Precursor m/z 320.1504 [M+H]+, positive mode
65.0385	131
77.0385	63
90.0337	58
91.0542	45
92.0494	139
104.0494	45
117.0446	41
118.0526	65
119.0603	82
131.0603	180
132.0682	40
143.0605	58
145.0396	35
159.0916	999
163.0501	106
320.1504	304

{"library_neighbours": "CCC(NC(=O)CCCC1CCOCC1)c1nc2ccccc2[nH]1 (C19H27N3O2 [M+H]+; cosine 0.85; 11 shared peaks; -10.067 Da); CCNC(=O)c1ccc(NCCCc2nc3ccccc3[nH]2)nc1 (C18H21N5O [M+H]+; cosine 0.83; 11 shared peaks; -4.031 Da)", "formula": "C18H17N5O", "groups": "amide, benzene ring, pyridine, imidazole", "smiles": "Cn1c(CCNC(=O)c2cn3ccccc3n2)nc2ccccc21", "name": "N-[2-(1-METHYL-1H-1,3-BENZODIAZOL-2-YL)ETHYL]IMIDAZO[1,2-A]PYRIDINE-2-CARBOXAMIDE", "instrument": "Orbitrap ID-X, MSn scans merged into one pseudo-MS2", "collision_energy": "NCE 20/30/40/45/60 merged"}
